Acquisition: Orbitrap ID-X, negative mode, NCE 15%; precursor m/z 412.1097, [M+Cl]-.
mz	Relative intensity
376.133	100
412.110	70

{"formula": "C18H23N3O4S", "smiles": "CCC(C)NS(=O)(=O)c1ccc(OCC(=O)NCc2ccncc2)cc1"}
